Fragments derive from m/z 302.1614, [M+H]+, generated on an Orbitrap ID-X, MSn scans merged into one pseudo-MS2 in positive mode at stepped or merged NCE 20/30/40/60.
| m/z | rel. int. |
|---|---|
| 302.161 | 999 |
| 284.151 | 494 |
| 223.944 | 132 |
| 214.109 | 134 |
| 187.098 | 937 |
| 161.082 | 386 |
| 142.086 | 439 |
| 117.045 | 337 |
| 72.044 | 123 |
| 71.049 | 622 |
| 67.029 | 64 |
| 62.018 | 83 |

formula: C15H19N5O2
smiles: O=C(NCCNc1cc(-n2cccc2)ncn1)C1CCCO1
